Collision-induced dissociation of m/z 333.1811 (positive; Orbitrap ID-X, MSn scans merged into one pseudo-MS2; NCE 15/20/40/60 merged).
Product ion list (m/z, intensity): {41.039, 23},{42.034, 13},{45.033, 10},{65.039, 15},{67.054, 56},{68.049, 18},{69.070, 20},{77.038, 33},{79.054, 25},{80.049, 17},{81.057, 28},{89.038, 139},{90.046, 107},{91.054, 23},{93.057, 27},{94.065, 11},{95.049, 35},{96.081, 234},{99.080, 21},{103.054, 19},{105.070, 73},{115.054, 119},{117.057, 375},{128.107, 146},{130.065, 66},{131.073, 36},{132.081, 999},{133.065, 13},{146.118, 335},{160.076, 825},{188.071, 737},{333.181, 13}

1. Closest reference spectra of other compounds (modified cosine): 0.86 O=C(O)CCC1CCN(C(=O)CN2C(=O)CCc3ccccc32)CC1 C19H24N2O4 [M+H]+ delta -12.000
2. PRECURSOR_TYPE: [M+H]+
3. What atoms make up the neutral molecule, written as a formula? C18H24N2O4
4. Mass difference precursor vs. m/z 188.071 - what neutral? C7H15NO2
5. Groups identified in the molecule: amide; lactam; alcohol; methoxy; benzene ring; piperidine
6. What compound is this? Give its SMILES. COCC1(O)CCN(C(=O)CN2C(=O)CCc3ccccc32)CC1
7. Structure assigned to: 1-{2-[4-hydroxy-4-(methoxymethyl)piperidin-1-yl]-2-oxoethyl}-1,2,3,4-tetrahydroquinolin-2-one
